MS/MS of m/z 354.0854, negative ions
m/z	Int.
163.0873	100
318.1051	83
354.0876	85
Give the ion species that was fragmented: [M+Cl]-
Possible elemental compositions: C16H18FN3OS (+1.7 ppm), C21H15F2N (-3.9 ppm), C15H23ClFNOS (-4.1 ppm); 18 CHNOPSFCl formulas within 5 ppm
MolecularFormula: C16H18FN3OS
Substructure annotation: amide, benzene ring, pyrrolidine, thiazole, aryl fluoride
Elucidated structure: n1ccsc1N1CCC(NC(=O)CCc2ccccc2F)C1
Instrument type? Orbitrap ID-X
Energy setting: NCE 15/20/60 merged
